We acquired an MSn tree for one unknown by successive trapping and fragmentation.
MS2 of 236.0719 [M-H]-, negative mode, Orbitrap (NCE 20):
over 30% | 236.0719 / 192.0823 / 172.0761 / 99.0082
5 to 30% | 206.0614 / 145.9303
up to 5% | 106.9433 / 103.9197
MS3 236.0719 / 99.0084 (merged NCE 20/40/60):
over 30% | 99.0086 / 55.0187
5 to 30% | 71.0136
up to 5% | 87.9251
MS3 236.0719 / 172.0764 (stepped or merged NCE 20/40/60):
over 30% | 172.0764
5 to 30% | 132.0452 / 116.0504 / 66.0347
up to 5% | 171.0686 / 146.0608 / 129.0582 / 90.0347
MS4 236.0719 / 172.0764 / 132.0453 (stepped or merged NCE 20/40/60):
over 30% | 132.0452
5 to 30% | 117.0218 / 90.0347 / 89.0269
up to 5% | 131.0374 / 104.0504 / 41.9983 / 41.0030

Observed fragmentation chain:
C12H11FNO3-, minus C8H8FN gives C4H3O3-
C12H11FNO3-, minus CHFO2 gives C11H10NO-, minus C3H4 gives C8H6NO-
Question: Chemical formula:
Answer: C12H12FNO3
Question: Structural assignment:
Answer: Cc1ccc(N2CC(C(=O)O)CC2=O)c(F)c1
Question: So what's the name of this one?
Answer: 1-(2-fluoro-4-methylphenyl)-5-oxopyrrolidine-3-carboxylic acid
